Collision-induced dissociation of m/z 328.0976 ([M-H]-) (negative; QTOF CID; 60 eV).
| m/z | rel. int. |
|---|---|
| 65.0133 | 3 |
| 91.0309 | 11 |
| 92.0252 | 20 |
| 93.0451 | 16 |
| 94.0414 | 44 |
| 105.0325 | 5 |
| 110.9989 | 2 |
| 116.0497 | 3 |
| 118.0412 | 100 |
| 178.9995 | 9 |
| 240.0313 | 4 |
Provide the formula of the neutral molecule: C16H16ClN5O. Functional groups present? amide; aniline nitrogen; benzene ring; imidazole; pyrimidine; aryl chloride. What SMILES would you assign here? c1ccn2cc(CNc3ccc(Cl)cc3C(=O)NCC)nc2n1.
